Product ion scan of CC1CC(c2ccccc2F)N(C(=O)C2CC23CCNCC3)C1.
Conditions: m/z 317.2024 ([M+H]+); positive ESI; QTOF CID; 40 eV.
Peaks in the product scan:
High, 30-100%:
163.092 [C11H12F+] 180.119 [C11H15FN+]
Mid, 5-30%:
79.054 [C6H7+] 81.070 [C6H9+] 109.045 [C7H6F+] 109.065 [C7H9O+] 110.096 [C7H12N+] 120.081 [C8H10N+] 135.061 [C9H8F+] 138.091 [C8H12NO+] 178.103 [C11H13FN+] 288.176 [C18H23FNO+]
Low, 0-5%:
93.070 [C7H9+] 123.061 [C8H8F+] 148.069 [C10H9F+] 206.098 [C12H13FNO+]
Ion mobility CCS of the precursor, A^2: 174.6
